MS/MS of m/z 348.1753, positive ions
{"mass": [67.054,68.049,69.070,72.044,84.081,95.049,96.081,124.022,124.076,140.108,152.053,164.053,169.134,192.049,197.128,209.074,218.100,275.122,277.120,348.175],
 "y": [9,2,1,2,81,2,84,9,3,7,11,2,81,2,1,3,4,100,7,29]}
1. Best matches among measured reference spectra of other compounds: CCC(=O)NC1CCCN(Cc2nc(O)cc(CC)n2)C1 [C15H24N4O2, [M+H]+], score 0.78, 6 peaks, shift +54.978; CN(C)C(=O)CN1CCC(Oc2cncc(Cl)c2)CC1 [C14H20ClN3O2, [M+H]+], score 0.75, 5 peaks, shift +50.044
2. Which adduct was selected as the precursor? [M+H]+
3. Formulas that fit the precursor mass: C18H22F5N (+2.3 ppm), C18H25N3O2S (+3.7 ppm), C11H26FN3O8 (-6.8 ppm); 47 CHNOPSFCl formulas within 10 ppm
4. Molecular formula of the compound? C18H25N3O2S
5. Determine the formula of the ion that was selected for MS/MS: C18H26N3O2S+
6. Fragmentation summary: 275.122 C15H19N2OS+; 169.134 C9H17N2O+; 152.053 C8H10NS+; 96.081 C6H10N+; 84.081 C5H10N+
7. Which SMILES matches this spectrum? CCNC(=O)C1(NCC(=O)N2CCSc3ccccc32)CCCC1
8. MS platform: Bruker timsTOF Pro 2
9. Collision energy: 20/40/60 eV combined
10. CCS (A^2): 182.2
